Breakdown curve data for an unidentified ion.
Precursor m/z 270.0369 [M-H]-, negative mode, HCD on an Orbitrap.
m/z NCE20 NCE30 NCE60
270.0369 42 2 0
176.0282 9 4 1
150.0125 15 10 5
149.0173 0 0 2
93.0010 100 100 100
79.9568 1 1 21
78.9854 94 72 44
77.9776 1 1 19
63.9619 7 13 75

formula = C10H13N3O2S2
smiles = CC(CS(C)(=O)=O)Nc1ncnc2ccsc12
